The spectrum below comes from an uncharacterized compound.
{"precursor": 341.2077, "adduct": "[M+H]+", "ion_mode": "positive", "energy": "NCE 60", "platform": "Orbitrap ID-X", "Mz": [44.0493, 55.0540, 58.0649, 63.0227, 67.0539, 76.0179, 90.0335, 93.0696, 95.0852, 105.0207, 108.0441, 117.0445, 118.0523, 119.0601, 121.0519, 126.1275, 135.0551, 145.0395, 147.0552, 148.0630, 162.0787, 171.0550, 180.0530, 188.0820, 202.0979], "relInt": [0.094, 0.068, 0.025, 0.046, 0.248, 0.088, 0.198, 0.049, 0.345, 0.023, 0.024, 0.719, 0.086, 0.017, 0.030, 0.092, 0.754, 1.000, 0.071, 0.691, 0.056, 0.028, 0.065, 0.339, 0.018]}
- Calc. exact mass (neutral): 340.2012
- Annotated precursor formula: C18H25N6O+
- Major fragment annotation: 188.0820 C10H10N3O+, 148.0630 C8H8N2O+, 145.0395 C8H5N2O+, 135.0551 C7H7N2O+, 117.0445 C7H5N2+, 95.0852 C7H11+, 90.0335 C6H4N+, 67.0539 C5H7+
- Annotate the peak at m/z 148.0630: C8H8N2O+
- Product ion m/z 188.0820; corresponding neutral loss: C8H15N3
- Chemical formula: C18H24N6O
- Total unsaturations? 10
- What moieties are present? amide, tertiary amine, pyridine, piperazine
- Annotation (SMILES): CN1CCN(C(=O)c2cncc(-n3ccnn3)c2)C2(CCCCC2)C1
